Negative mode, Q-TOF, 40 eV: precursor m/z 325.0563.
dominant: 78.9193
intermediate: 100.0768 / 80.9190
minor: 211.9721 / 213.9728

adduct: [M-H]-
formula: C14H19BrN2O2
fragments: 100.0768 C5H10NO-; 78.9193 Br-
groups: amide, benzene ring, aryl bromide
smiles: CCCNC(=O)CCNC(=O)c1cc(C)cc(Br)c1
name: 3-[(3-bromo-5-methylphenyl)formamido]-N-propylpropanamide
